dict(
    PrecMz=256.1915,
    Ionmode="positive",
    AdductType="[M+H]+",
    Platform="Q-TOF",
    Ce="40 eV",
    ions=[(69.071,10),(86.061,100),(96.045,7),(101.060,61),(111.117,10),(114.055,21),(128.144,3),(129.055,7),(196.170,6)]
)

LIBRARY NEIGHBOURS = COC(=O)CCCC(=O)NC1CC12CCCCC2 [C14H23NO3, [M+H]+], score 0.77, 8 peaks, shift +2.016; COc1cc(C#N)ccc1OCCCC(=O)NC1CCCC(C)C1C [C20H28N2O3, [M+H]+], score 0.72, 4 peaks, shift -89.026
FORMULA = C14H25NO3
FRAGMENTS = 196.170 C12H22NO+; 129.055 C6H9O3+; 114.055 C5H8NO2+; 111.117 C8H15+; 101.060 C5H9O2+; 96.045 C5H6NO+; 86.061 C4H8NO+; 69.071 C5H9+
GROUPS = ester; amide; methoxy
SMILES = COC(=O)CCCC(=O)NC1CCC(C)(C)CC1
